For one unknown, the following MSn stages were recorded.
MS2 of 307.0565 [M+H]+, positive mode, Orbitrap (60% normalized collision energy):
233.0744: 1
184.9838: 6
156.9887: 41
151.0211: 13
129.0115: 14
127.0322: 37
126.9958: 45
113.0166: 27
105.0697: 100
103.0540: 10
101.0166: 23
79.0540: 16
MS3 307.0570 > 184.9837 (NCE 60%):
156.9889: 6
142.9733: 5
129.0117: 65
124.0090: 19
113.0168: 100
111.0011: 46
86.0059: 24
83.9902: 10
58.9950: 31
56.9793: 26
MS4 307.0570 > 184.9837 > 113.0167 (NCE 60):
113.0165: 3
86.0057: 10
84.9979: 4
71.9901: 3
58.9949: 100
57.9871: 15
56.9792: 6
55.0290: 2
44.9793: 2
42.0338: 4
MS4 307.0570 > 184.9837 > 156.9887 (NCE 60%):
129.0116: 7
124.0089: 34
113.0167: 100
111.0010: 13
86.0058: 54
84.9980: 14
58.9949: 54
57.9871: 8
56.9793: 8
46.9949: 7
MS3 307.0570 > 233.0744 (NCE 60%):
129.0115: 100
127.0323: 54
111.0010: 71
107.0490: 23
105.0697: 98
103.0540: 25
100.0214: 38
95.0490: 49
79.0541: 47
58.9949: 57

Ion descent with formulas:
C14H15N2O2S2+ -(C8H10O)-> C6H5N2OS2+ -(C2OS)-> C4H5N2S+
C14H15N2O2S2+ -(C8H10O)-> C6H5N2OS2+ -(CO)-> C5H5N2S2+
C14H15N2O2S2+ -(C2H2OS)-> C12H13N2OS+
1. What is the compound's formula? C14H14N2O2S2
2. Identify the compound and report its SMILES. CCOc1ccccc1C1SCC(=O)N1c1nccs1
